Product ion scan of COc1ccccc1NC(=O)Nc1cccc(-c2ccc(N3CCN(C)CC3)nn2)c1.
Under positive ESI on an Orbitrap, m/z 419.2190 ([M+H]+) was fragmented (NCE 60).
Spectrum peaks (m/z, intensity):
97.0759	39	C5H9N2+
109.0521	14	C6H7NO+
124.0755	18	C7H10NO+
150.1024	56	C8H12N3+
239.0927	100	C13H11N4O+
265.1083	32	C15H13N4O+
280.1318	11
296.1504	43	C16H18N5O+
